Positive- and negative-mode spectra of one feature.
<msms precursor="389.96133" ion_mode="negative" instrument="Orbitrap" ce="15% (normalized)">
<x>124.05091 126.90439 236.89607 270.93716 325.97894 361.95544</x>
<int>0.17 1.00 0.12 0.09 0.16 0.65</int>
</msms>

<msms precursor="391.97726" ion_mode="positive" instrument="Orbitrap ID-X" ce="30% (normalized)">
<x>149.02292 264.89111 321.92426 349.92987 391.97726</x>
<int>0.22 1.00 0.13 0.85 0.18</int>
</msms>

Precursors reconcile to 390.9686 from 389.96133 as [M-H]-, 390.9700 from 391.97726 as [M+H]+.
Neutral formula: C11H11ClIN5O
Top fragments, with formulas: from the [M+H]+ precursor, 349.92987 C8H6ClIN5O+; 264.89111 C7H3ClIO+
Annotated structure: CCCn1nnc(NC(=O)c2cc(I)ccc2Cl)n1
